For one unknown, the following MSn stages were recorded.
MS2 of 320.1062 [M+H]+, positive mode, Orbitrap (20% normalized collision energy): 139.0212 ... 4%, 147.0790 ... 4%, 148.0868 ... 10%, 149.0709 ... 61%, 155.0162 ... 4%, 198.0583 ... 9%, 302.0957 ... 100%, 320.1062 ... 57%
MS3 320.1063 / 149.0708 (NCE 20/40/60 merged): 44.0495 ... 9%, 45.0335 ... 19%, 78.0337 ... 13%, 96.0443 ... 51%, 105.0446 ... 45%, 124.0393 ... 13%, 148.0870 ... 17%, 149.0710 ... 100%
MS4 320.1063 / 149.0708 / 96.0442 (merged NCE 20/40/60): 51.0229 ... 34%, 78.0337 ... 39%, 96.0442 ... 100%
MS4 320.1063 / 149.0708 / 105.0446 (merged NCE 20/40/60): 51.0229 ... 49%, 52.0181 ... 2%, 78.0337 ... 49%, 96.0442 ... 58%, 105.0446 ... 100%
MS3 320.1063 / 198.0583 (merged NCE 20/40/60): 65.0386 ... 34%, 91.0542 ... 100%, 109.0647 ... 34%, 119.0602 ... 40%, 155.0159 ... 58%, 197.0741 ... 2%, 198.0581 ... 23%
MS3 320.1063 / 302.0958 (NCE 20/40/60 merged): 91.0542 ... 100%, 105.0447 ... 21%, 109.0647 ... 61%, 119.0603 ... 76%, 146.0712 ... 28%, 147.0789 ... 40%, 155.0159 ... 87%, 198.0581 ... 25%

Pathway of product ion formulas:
C15H18N3O3S+, minus C7H9NO2S gives C8H9N2O+, minus C3H3N gives C5H6NO+
C15H18N3O3S+, minus C7H9NO2S gives C8H9N2O+, minus C2H4O gives C6H5N2+
C15H18N3O3S+, minus C6H6N2O gives C9H12NO2S+
C15H18N3O3S+, minus H2O gives C15H16N3O2S+
FORMULA	C15H17N3O3S
SMILES	Cc1ccc(S(=O)(=O)NCCNC(=O)c2ccccn2)cc1
NAME	N-(2-{[(4-methylphenyl)sulfonyl]amino}ethyl)-2-pyridinecarboxamide
